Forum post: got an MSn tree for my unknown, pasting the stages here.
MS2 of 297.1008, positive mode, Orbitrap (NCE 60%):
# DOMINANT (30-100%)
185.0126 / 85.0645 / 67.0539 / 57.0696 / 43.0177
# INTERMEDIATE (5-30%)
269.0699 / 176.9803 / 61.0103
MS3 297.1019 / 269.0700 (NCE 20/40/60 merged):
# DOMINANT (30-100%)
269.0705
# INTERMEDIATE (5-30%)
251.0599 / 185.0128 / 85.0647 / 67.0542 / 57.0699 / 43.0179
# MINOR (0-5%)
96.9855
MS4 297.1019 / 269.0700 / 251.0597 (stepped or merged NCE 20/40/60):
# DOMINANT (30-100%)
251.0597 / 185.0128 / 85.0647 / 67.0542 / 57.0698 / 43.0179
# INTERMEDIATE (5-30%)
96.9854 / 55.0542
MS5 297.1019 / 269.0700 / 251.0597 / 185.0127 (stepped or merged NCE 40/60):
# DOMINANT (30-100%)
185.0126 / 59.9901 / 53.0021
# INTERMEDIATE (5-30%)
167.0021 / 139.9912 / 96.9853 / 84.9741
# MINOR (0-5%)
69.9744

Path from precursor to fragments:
C12H17N4O3S+, minus C2H4 gives C10H13N4O3S+, minus H2O gives C10H11N4O2S+, minus C5H6 gives C5H5N4O2S+
Selected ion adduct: [M+H]+
Neutral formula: C12H16N4O3S
Tentative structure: CCOC(=O)c1ncn2nc(NCC3CCCO3)sc12
